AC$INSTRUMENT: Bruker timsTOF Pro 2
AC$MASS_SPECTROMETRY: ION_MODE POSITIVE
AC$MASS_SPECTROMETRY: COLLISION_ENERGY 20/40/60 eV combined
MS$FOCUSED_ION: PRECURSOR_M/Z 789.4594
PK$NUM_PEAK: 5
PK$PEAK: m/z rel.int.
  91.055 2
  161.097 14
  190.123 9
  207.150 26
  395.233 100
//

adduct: [2M+H]+
formula: C24H30N2O3
diagnostic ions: 91.055 = benzyl/tropylium
rdbe: 11
smiles: CC(C)N(C)C(=O)c1ccc(CNC(=O)C2(c3ccccc3)CCOCC2)cc1
name: N-({4-[methyl(propan-2-yl)carbamoyl]phenyl}methyl)-4-phenyloxane-4-carboxamide
